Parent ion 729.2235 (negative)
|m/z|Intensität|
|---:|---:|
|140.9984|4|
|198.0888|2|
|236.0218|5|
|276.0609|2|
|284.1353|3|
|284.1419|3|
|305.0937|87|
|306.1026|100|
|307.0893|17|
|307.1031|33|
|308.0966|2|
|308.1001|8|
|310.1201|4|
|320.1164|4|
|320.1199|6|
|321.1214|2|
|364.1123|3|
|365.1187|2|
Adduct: [2M-H]-
Neutral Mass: 365.1142
Formula: C17H20ClN3O4
Fragments: 320.1164 C16H19ClN3O2-, 310.1201 C17H16N3O3-
Smiles: C(Oc1ccc(NC(=O)c2ccnn2C(CC)CC)cc1Cl)C(=O)O
Instrument: Bruker timsTOF Pro 2
Collision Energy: 60 eV
Ccs: 259.1
